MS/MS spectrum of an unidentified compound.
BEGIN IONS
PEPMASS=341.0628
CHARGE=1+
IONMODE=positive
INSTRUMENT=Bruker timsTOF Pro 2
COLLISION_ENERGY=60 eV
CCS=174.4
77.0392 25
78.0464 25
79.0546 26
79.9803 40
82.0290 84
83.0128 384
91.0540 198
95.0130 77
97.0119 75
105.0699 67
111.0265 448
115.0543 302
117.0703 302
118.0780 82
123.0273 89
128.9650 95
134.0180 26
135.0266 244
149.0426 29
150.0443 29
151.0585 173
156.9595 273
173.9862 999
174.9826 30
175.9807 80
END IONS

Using [M+H]+, the arithmetic 341.0628 - 1.0073 gives 340.0555 Da for M.
Within 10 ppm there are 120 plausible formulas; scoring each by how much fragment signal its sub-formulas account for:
C12H10F2N6O2S +0.4 ppm, 59%
C14H16N2O4S2 +1.1 ppm, 82%
C13H14FN4O2PS -1.1 ppm, 63%
C11H17FN2O5S2 -2.3 ppm, 76%
Formula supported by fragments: C14H16N2O4S2, +1.1 ppm, RDBE 8.
Which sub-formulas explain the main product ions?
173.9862 C5H4NO4S+, loss of C9H13NS
156.9595 C5HO4S+, loss of C9H16N2S
151.0585 C9H11S+, loss of C5H6N2O4S
135.0266 C8H7S+, loss of C6H10N2O4S
111.0265 C6H7S+, loss of C8H10N2O4S
Substructures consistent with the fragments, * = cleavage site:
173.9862 *C(=O)c1coc(S(N)(=O)=O)c1
156.9595 *C(=O)c1coc(S(*)(=O)=O)c1
151.0585 *CCCC(*)c1ccc(C)s1
135.0266 *CCC(*)c1ccc(C)s1
Annotation: Cc1ccc(C2CCCN2C(=O)c2coc(S(N)(=O)=O)c2)s1, C14H16N2O4S2
